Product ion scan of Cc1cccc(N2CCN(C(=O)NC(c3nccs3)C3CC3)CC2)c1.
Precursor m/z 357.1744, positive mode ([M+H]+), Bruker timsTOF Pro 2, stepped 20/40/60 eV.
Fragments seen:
| m/z | rel. int. |
|---|---|
| 98.0065 | 54 |
| 105.0576 | 28 |
| 119.0739 | 44 |
| 123.0145 | 275 |
| 132.0820 | 26 |
| 134.0973 | 196 |
| 136.0225 | 305 |
| 138.0379 | 999 |
| 160.1128 | 22 |
| 177.1395 | 939 |
| 181.0437 | 259 |
| 203.1188 | 34 |
CCS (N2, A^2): 193.0
